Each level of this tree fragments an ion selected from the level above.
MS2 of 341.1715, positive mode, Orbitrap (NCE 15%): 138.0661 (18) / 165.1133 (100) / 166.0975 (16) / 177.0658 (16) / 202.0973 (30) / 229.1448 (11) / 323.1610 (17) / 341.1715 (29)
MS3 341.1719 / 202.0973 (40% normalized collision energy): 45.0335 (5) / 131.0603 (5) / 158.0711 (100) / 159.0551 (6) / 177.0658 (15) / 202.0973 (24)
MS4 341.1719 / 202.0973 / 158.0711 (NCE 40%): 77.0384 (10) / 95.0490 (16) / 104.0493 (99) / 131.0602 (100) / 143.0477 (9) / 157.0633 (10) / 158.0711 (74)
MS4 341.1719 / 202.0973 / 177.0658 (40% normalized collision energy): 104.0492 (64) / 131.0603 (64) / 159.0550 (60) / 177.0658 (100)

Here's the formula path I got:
C17H21N6O2+, minus C6H9N3O gives C11H12N3O+, minus C2H4O gives C9H8N3+
Question: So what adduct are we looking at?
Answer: [M+H]+
Question: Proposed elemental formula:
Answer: C17H20N6O2
Question: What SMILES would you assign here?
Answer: CCN(CCNC(=O)c1ccn[nH]1)C(=O)c1cc(C)cc2cn[nH]c12
